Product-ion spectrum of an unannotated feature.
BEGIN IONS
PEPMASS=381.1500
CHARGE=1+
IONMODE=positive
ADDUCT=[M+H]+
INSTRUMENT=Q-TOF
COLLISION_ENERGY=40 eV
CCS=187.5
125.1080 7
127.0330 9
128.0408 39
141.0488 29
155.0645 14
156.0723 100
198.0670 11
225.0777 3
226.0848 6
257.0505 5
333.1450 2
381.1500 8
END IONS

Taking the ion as [M+H]+, the neutral mass is 381.1500 - 1.0073 = 380.1427 Da.
Formula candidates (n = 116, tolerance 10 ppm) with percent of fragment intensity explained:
C16H21FN6O2S -0.9 ppm, 96%
C19H20N6OS +2.1 ppm, 96%
C17H25N4O2PS -2.3 ppm, 96%
Candidate C19H20N6OS preferred (+2.1 ppm, RDBE 13); candidates such as C16H21FN6O2S achieve the same coverage only with more heteroatom kinds.
Fragment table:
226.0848 C12H10N4O+, loss of C7H11N2S
156.0723 C7H12N2S+, loss of C12H9N4O
155.0645 C7H11N2S+, loss of C12H10N4O
141.0488 C6H9N2S+, loss of C13H12N4O
128.0408 C5H8N2S+, loss of C14H13N4O
127.0330 C5H7N2S+, loss of C14H14N4O
125.1080 C7H13N2+, loss of C12H8N4OS
Note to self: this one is CC(C)c1cnc(SCc2nc3c(cnn3-c3ccccc3)c(=O)[nH]2)n1C, C19H20N6OS.
